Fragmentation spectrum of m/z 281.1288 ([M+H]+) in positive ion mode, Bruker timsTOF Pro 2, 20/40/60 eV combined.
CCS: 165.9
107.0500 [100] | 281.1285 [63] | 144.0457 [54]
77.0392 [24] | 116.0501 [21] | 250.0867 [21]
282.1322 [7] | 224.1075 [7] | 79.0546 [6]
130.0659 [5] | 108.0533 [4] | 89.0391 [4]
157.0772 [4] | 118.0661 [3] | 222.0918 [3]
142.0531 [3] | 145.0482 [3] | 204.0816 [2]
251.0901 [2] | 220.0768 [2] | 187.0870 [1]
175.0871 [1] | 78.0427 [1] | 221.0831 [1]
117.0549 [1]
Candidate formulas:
C8H18FN6O2P (+0.8 ppm), C17H16N2O2 (+1.2 ppm), C12H19F3N2S (-2.1 ppm), C9H21ClN6S (-7.7 ppm), C11H21ClN2O4 (+9.1 ppm); 25 CHNOPSFCl formulas within 10 ppm
Give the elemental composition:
C17H16N2O2
Tentative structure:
CN(Cc1cccc(O)c1)C(=O)c1cccc2[nH]ccc12
